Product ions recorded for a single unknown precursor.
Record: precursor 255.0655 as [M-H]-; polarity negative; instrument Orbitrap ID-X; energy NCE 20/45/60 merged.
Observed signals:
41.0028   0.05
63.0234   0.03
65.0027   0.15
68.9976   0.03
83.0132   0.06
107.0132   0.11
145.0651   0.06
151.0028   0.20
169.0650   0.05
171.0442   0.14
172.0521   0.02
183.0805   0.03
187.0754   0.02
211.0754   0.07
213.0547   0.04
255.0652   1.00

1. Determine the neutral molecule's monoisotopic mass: 256.0736
2. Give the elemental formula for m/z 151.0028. C7H3O4-
3. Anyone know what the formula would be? C15H12O4
4. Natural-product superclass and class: Shikimates and Phenylpropanoids > Flavonoids > Chalcones
5. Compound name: Pinocembrin chalcone
6. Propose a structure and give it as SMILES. O=C(C=Cc1ccccc1)c1c(O)cc(O)cc1O
